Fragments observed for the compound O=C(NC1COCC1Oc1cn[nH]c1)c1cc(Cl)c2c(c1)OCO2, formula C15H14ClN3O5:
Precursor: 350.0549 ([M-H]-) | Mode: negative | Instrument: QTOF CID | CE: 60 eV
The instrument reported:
30-100%: [82.0178 / 89.0038 [C6HO-] / 124.9798 [C6H2ClO-]]
5-30%: [83.0253 [C3H3N2O-] / 91.0190 [C6H3O-] / 118.0295 [C7H4NO-]]
0-5%: [92.0269 / 125.9880 / 145.0170 / 146.0238 [C8H4NO2-] / 146.0367 [C7H4N3O-] / 149.9739 [C7HClNO-]]
Collision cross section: 179.4
